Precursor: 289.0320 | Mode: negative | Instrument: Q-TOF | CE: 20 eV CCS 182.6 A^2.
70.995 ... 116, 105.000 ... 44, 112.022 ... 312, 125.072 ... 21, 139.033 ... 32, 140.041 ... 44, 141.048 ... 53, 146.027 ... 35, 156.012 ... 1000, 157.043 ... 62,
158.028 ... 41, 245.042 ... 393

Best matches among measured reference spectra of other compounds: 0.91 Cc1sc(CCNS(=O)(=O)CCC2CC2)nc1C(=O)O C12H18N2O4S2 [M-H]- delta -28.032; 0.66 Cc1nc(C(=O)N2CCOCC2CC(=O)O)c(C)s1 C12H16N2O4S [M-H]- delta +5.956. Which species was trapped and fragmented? [M-H]-. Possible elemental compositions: C10H14N2O4S2 (-0.8 ppm), C8H5F3N6O3 (+6.0 ppm), C6H16ClN4O3PS (+8.1 ppm); 64 CHNOPSFCl formulas within 10 ppm. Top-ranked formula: C10H14N2O4S2. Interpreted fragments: 245.042 C9H13N2O2S2-; 157.043 C6H9N2OS-; 156.012 C6H6NO2S-; 141.048 C6H9N2S-; 112.022 C5H6NS-. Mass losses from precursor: CO2 (carbon dioxide) to 245.042. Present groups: carboxylic acid; sulfonamide; thiazole. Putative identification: 2-(2-cyclopropanesulfonamidoethyl)-5-methyl-1,3-thiazole-4-carboxylic acid. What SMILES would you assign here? OC(=O)c1nc(CCNS(=O)(=O)C2CC2)sc1C.
